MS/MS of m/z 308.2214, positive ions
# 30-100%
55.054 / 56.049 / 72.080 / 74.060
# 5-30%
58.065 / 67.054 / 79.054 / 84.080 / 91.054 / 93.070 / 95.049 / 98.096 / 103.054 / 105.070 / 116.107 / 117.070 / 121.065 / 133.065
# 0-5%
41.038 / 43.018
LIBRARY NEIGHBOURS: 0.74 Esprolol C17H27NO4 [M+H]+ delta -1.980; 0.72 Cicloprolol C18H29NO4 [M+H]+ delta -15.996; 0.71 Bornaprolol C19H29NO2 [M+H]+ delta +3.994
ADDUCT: [M+H]+
CANDIDATE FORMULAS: C16H31F2NS (-1.3 ppm), C12H30N5O2P (+1.3 ppm), C18H29NO3 (-2.0 ppm), C11H26FN7O2 (+3.0 ppm), C11H29N7OS (-4.3 ppm); 6 CHNOPSFCl formulas within 5 ppm
FORMULA: C18H29NO3
FRAGMENTS: 121.065 C8H9O+, 105.070 C8H9+, 91.054 C7H7+, 74.060 C3H8NO+, 72.080 C4H10N+, 58.065 C3H8N+, 56.049 C3H6N+, 55.054 C4H7+
DIAGNOSTIC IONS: 91.054 = benzyl/tropylium
RDBE: 5
GROUPS: alcohol, secondary amine, benzene ring
SMILES: CC(C)NCC(O)COc1ccc(CCOCC2CC2)cc1
NAME: Levobetaxolol
INSTRUMENT: Orbitrap ID-X
COLLISION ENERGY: NCE 60
